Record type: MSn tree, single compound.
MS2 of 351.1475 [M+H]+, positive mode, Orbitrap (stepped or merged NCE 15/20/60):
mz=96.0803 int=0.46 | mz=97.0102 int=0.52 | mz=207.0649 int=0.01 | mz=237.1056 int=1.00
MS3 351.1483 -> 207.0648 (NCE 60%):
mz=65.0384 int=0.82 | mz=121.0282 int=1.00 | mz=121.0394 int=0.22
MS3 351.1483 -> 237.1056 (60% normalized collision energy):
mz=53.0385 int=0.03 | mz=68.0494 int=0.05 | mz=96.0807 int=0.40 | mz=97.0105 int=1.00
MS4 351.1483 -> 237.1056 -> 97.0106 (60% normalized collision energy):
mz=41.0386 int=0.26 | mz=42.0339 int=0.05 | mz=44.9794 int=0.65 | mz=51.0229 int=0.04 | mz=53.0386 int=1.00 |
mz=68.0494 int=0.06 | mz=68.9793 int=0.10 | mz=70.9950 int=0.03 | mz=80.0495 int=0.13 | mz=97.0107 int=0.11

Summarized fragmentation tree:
C16H23N4O3S+ -(C7H14NS)-> C9H9N3O3+
C16H23N4O3S+ -(C4H6N2O2)-> C12H17N2OS+ -(C7H12N2O)-> C5H5S+
Deduce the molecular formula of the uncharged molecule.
C16H22N4O3S
Annotated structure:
COCc1noc(C2CCCCN2CC(=O)NCc2cccs2)n1
